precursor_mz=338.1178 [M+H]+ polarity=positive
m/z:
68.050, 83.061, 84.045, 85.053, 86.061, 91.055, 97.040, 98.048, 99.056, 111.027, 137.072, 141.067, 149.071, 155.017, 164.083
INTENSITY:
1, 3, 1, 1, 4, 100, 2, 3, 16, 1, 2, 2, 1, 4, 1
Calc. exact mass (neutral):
337.1096
Elemental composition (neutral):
C15H19N3O4S
What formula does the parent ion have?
C15H20N3O4S+
Which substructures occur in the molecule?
alcohol; sulfonamide; benzene ring; pyrrolidine; pyrazole
SMILES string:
Cc1ccccc1S(=O)(=O)N1CC(O)C(Oc2cnn(C)c2)C1
MS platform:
Bruker timsTOF Pro 2
Which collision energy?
40 eV
CCS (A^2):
174.7
